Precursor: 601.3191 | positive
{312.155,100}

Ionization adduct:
[2M+Na]+
Give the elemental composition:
C13H19N7O
Instrument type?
Bruker timsTOF Pro 2
CE:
20 eV
CCS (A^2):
232.6
